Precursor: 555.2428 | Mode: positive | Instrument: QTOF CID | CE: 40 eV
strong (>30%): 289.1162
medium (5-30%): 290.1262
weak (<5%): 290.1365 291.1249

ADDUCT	[2M+Na]+
FORMULA	C13H18N2O4
FRAGMENTS	289.1162 C13H18N2NaO4+
RDBE	6
